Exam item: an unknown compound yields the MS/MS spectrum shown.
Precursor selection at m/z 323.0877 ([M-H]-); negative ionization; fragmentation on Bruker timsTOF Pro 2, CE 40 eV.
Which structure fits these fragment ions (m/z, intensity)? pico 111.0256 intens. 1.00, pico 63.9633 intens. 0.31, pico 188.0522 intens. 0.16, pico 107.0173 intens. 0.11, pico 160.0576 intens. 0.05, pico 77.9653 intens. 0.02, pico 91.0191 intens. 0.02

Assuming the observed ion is [M-H]-, M is 323.0877 + 1.0073 = 324.0950 Da.
73 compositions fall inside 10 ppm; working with C15H17FN2O3S (+1.8 ppm; RDBE 8).
The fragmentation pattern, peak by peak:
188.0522 C11H7FNO-, loss of C4H9NO2S
160.0576 C10H7FN-, loss of C5H9NO3S
111.0256 C6H4FO-, loss of C9H12N2O2S
107.0173 C3H7O2S-, loss of C12H9FN2O
63.9633 O2S-, loss of C15H16FN2O
Cleavage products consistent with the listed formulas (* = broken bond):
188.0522 *c1ccc(Oc2cccc(F)c2)nc1
111.0256 *Oc1cccc(F)c1
107.0173 *S(=O)(=O)CCC
Pretty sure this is N-{[6-(3-fluorophenoxy)pyridin-3-yl]methyl}propane-1-sulfonamide, C15H17FN2O3S, SMILES CCCS(=O)(=O)NCc1ccc(Oc2cccc(F)c2)nc1.
